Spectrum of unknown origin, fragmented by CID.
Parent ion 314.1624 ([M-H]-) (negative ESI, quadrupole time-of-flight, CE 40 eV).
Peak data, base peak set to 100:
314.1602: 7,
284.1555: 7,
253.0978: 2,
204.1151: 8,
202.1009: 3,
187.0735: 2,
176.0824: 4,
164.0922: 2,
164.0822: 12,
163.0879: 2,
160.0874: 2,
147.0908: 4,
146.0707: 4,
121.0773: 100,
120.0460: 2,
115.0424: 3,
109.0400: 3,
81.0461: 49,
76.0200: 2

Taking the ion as [M-H]-, the neutral mass is 314.1624 + 1.0073 = 315.1697 Da.
23 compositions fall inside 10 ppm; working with C16H21N5O2 (+0.5 ppm; RDBE 9).
Candidate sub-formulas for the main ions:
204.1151 C11H14N3O-, loss of C5H6N2O
176.0824 C9H10N3O-, loss of C7H10N2O
164.0822 C8H10N3O-, loss of C8H10N2O
147.0908 C9H11N2-, loss of C7H9N3O2
146.0707 C8H8N3-, loss of C8H12N2O2
121.0773 C7H9N2-, loss of C9H11N3O2
81.0461 C4H5N2-, loss of C12H15N3O2
The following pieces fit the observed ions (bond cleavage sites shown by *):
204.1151 *CCC(*)NC(=O)c1ccc(N(C)C)nc1
176.0824 *C(*)NC(=O)c1ccc(N(C)C)nc1
164.0822 *NC(=O)c1ccc(N(C)C)nc1
121.0773 *c1ccc(N(C)C)nc1
The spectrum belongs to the C16H21N5O2 compound N(C)(C)c1ccc(C(=O)NC2CCOC2c2ccnn2C)cn1.
